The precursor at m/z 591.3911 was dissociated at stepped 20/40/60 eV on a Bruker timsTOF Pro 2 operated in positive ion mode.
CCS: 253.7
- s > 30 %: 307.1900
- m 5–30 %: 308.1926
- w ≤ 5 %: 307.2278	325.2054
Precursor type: [2M+Na]+. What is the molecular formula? C17H24N4. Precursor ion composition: C34H48N8Na+. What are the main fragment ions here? 307.1900 C17H24N4Na+.
